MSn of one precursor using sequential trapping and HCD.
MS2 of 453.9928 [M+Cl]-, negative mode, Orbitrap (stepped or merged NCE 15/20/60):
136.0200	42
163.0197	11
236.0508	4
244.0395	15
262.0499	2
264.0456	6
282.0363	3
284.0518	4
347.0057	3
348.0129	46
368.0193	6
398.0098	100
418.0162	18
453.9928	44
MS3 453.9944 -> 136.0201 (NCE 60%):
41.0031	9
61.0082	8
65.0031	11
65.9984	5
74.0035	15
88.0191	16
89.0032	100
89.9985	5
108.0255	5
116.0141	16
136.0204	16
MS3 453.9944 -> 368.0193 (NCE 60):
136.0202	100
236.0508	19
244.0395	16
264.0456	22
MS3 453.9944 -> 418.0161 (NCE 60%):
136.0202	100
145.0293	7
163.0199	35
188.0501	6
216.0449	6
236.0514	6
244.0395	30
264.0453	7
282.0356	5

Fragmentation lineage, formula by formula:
C17H10ClF5NO4S- -(C10H7ClF4O3S)-> C7H3FNO-
C17H10ClF5NO4S- -(CHClF2)-> C16H9F3NO4S-
C17H10ClF5NO4S- -(ClH)-> C17H9F5NO4S-
{"formula": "C17H10F5NO4S", "smiles": "N#Cc1cc(F)cc(Oc2ccc(S(=O)(=O)C(F)F)c3c2CC(F)(F)C3O)c1", "name": "(Rac)-PT2399"}
